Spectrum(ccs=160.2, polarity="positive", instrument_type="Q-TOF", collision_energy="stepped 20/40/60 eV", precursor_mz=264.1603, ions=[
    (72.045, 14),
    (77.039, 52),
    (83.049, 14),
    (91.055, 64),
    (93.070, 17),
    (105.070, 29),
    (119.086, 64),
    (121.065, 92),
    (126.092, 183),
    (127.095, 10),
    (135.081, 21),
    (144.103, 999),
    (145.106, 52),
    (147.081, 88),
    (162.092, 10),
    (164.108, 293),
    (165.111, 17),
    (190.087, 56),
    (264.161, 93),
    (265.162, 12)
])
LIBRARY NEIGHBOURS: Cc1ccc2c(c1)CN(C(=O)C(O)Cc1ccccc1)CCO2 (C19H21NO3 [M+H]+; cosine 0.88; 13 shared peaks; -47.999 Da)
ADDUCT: [M+H]+
FORMULA: C15H21NO3
SMILES: Cc1ccc2c(c1)CN(C(=O)C(O)C(C)C)CCO2
